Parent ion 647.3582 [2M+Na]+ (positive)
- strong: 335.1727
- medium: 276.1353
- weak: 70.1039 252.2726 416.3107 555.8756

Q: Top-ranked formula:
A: C19H24N2O2
Q: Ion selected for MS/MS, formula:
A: C38H48N4NaO4+
Q: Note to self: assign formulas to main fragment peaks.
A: 335.1727 C19H24N2NaO2+, 276.1353 C17H19NNaO+
Q: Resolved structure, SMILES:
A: Cc1ccc2ccccc2c1CN1CCCC(O)(CC(N)=O)C1
Q: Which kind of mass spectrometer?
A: Bruker timsTOF Pro 2
Q: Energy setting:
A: 60 eV
Q: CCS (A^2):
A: 236.5
